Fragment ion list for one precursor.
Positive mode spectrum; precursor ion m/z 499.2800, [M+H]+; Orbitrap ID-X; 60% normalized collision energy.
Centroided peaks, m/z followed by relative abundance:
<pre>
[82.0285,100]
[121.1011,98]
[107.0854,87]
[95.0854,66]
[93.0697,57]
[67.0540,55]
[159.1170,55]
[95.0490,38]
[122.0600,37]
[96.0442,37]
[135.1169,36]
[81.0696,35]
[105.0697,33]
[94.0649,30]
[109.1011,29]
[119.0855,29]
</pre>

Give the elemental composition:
C28H38N2O6
What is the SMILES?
CC1=CC(C)CC(C)C(Cc2cnco2)OC(=O)C(C)=CC(C)CC(C)C(Cc2cnco2)OC1=O
Substance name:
FW-04-806
Source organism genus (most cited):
Streptomyces
